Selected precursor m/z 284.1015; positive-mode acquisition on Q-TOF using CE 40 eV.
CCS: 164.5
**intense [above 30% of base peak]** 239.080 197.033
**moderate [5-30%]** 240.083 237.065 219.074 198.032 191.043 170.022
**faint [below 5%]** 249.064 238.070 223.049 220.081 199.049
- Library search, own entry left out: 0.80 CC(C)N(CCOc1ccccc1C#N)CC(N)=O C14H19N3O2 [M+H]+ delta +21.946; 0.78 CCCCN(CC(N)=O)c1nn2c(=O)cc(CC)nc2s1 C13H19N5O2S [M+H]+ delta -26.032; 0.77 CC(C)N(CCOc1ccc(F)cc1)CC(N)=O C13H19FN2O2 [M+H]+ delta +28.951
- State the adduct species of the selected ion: [M+H]+
- Assigned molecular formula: C13H12F3N3O
- Note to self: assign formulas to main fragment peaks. 239.080 C12H10F3N2+, 197.033 C9H4F3N2+, 170.022 C8H3F3N+
- In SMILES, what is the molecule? N#Cc1ccc(N2CCC(C(N)=O)C2)cc1C(F)(F)F
